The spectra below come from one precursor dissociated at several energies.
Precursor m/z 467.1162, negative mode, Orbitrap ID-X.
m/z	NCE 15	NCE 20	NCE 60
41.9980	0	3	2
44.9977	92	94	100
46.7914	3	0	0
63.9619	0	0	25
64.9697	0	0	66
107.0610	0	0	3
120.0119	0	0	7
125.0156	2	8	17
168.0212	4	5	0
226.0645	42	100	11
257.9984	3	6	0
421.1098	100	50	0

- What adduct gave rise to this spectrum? [M+HCOO]-
- Interpreted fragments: 421.1098 C19H22ClN4O3S-; 64.9697 HO2S-; 63.9619 O2S-
- So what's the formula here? C19H23ClN4O3S
- SMILES: C1CN(c2ccccn2)CCN1S(=O)(=O)CCNC(=O)Cc1ccccc1Cl
